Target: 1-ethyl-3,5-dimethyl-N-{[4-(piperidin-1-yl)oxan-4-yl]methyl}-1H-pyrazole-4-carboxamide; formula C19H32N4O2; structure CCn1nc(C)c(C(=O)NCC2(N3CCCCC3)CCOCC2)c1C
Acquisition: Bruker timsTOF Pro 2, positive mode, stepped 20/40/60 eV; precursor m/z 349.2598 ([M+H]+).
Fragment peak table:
Masse 151.088, Int. 100
Masse 349.260, Int. 65
Masse 264.172, Int. 45
Masse 123.056, Int. 44
Masse 86.097, Int. 8
